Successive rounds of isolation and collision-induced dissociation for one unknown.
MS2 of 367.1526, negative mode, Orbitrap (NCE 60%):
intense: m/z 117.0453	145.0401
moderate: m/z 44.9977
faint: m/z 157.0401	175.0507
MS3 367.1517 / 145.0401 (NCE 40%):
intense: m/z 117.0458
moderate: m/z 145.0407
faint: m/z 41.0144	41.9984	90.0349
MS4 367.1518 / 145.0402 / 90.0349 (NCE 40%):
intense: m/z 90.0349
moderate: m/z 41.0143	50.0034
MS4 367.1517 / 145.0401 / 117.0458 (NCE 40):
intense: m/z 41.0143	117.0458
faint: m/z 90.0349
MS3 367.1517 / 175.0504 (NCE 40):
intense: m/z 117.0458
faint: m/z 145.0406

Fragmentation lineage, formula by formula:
C18H19N6O3-, minus C10H14N4O2 gives C8H5N2O-, minus C2HNO gives C6H4N-
C18H19N6O3-, minus C10H14N4O2 gives C8H5N2O-, minus CO gives C7H5N2-
C18H19N6O3-, minus C9H12N4O gives C9H7N2O2-
ADDUCT	[M-H]-
FORMULA	C18H20N6O3
SMILES	O=C(C(O)C(O)c1nc2ccccc2[nH]1)N1CCN(c2ncccn2)CC1
